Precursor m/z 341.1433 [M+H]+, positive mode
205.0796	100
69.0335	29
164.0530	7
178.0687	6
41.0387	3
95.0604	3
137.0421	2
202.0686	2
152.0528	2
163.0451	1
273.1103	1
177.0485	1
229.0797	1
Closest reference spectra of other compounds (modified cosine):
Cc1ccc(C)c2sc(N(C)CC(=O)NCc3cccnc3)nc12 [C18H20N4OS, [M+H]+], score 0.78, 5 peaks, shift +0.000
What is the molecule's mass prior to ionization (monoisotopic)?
340.1358
Molecular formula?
C18H20N4OS
Note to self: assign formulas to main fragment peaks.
205.0796 C11H13N2S+, 164.0530 C9H10NS+, 69.0335 C4H5O+
Assigned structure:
Cc1cc(C)c2nc(N(CCn3cccn3)C(=O)C3CC3)sc2c1
Which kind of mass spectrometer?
Orbitrap ID-X
CE:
NCE 60
